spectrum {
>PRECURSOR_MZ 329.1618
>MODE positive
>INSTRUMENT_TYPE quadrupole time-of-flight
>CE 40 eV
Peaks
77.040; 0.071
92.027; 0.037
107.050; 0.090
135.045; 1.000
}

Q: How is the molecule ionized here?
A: [M+H]+
Q: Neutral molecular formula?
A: C17H20N4O3
Q: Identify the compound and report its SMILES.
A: CCc1ncncc1C(=O)NCCNC(=O)c1ccc(OC)cc1
Q: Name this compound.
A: N-{2-[(4-ethylpyrimidin-5-yl)formamido]ethyl}-4-methoxybenzamide
